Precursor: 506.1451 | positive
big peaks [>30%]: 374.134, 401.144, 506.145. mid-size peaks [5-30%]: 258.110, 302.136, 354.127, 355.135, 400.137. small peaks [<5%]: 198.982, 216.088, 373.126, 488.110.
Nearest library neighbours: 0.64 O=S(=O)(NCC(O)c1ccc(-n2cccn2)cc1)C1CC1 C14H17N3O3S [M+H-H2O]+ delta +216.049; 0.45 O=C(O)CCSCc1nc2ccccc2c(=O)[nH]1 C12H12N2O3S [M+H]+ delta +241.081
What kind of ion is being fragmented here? [M+H]+
Possible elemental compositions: C26H21F2N5O2S (-1.1 ppm), C18H29Cl2F3N5O2P (-1.9 ppm), C22H24ClN5O7 (+2.8 ppm), C24H26F2N3O3PS (-4.4 ppm); 218 CHNOPSFCl formulas within 5 ppm
Suggest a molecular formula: C26H21F2N5O2S
What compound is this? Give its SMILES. Cn1cc(-c2ccc3c(c2)ncn3-c2cc(NS(=O)(=O)C3CC3)cc(-c3ccc(F)cc3F)c2)cn1
Instrument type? Orbitrap ID-X
CE: merged NCE 20/45/60
